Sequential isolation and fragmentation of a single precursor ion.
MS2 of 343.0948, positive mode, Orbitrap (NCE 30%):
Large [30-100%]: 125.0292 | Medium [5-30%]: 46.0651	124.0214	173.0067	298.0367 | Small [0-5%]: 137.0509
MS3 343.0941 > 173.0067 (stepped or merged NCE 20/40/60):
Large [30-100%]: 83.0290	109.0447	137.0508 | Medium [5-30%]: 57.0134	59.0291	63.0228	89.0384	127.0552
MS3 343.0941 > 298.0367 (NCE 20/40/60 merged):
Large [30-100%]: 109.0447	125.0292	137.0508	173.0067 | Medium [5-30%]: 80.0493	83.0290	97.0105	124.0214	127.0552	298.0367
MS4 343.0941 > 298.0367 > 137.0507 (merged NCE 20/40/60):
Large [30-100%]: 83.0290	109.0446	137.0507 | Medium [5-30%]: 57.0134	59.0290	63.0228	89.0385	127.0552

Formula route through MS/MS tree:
C15H20FN2O2S2+ -(C8H14N2S)-> C7H6FO2S+
C15H20FN2O2S2+ -(C2H7N)-> C13H13FNO2S2+
1. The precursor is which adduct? [M+H]+
2. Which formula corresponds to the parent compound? C15H19FN2O2S2
3. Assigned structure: Cc1cc(S(=O)(=O)NCC(c2ccsc2)N(C)C)ccc1F
